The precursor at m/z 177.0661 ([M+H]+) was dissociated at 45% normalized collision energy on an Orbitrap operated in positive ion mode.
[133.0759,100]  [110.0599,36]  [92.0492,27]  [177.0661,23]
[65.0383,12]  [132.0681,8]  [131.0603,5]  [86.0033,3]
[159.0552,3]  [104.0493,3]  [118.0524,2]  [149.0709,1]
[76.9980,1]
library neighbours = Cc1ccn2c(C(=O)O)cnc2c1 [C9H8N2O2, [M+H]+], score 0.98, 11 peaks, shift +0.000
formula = C9H8N2O2
fragments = 133.0759 C8H9N2+; 132.0681 C8H8N2+; 131.0603 C8H7N2+
smiles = Cc1cccc2ncc(C(=O)O)n12
name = 5-Methylimidazo[1,2-a]pyridine-3-carboxylic acid
